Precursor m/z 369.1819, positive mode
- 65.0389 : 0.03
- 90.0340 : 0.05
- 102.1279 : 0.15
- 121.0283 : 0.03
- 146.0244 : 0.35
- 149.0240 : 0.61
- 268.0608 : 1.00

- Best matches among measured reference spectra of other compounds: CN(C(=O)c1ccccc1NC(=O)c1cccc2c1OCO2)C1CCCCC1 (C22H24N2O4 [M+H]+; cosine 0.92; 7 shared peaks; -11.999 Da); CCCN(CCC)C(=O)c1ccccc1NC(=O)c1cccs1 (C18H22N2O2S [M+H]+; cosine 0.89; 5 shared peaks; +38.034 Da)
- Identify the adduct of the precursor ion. [M+H]+
- Which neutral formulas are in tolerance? C21H24N2O4 (+2.8 ppm), C18H28ClF3O2 (+4.4 ppm), C16H24F4N2O3 (+6.3 ppm), C16H33ClN2OS2 (+6.4 ppm), C20H27F2O2P (+8.0 ppm); 66 CHNOPSFCl formulas within 10 ppm
- Candidate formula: C21H24N2O4
- Write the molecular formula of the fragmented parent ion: C21H25N2O4+
- Exercise: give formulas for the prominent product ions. 268.0608 C15H10NO4+, 149.0240 C8H5O3+, 146.0244 C8H4NO2+, 121.0283 C7H5O2+, 102.1279 C6H16N+, 90.0340 C6H4N+
- What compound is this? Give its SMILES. C(C)(C)N(CCC)C(=O)c1ccccc1NC(=O)c1cccc2c1OCO2
- Instrument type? Bruker timsTOF Pro 2
- Energy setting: 20/40/60 eV combined
- CCS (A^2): 187.7
